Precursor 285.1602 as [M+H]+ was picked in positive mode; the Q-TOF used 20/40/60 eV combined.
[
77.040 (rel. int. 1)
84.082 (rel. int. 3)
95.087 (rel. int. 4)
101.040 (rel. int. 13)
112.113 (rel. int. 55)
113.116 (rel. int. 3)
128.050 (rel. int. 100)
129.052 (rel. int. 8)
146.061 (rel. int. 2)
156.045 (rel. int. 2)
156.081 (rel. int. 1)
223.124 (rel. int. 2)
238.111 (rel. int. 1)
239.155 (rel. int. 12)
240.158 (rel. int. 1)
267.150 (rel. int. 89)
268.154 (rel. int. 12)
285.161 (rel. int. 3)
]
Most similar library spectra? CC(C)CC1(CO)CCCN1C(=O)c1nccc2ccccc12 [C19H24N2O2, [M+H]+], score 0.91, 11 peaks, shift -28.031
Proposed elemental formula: C17H20N2O2
Identify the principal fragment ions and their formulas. 267.150 C17H19N2O+; 128.050 C9H6N+; 112.113 C7H14N+
Which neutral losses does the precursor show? H2O (water) to 267.150
Can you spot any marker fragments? 84.082 = tetrahydropyridinium (piperidine type)
Structural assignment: CC(O)C1CCCCN1C(=O)c1nccc2ccccc12
Name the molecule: 1-[1-(isoquinoline-1-carbonyl)piperidin-2-yl]ethan-1-ol
